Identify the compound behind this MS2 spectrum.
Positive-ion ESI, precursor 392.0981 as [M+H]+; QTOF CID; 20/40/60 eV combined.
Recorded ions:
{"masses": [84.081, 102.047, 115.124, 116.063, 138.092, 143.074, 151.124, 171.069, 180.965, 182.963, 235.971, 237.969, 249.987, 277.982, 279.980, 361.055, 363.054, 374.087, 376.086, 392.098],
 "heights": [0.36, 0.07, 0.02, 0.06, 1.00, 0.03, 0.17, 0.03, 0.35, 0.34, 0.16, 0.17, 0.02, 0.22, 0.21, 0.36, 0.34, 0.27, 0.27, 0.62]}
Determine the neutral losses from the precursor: H2O (water) to 374.087; CH5N (methylamine) to 361.055. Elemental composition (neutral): C18H22BrN3O2. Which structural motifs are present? amide; secondary amine; benzene ring; pyrrolidine; aryl bromide. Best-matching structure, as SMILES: CNCC1CCCN1C(=O)CCc1ncc(-c2ccccc2Br)o1.
